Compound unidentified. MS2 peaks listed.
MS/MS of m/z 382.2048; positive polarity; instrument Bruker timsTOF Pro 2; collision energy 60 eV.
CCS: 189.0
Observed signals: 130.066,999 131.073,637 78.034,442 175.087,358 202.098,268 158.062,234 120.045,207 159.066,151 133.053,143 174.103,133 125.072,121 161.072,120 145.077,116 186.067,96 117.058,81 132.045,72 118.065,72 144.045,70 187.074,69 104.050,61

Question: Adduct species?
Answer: [M+H]+
Question: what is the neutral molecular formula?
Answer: C21H24FN5O
Question: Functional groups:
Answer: tertiary amine, aniline nitrogen, benzene ring, pyridine, piperazine, pyrazole, aryl fluoride
Question: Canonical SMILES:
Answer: Cc1nn(C)c(Oc2cccnc2)c1CN1CCN(c2ccccc2F)CC1
